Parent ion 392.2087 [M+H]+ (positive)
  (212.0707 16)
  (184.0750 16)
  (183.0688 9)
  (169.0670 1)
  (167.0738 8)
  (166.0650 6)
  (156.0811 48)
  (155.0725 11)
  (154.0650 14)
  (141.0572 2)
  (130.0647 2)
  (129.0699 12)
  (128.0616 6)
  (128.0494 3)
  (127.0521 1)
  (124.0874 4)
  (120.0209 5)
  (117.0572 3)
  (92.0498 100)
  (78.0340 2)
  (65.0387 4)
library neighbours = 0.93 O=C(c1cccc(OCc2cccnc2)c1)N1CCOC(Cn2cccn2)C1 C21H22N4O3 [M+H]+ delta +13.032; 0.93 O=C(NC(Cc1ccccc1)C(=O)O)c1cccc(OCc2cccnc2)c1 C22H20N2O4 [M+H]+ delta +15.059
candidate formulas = C22H25N5O2 (+1.5 ppm), C17H26ClN9 (+3.7 ppm), C10H31FN9O2PS (-7.4 ppm); 64 CHNOPSFCl formulas within 10 ppm
formula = C22H25N5O2
precursor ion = C22H26N5O2+
fragments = 212.0707 C13H10NO2+, 184.0750 C12H10NO+, 156.0811 C11H10N+, 154.0650 C11H8N+, 92.0498 C6H6N+
groups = amide; benzene ring; pyridine; piperidine
smiles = CCc1nc(C2CCN(C(=O)c3cccc(OCc4cccnc4)c3)CC2)n[nH]1
instrument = Bruker timsTOF Pro 2
collision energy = 60 eV
ccs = 191.2
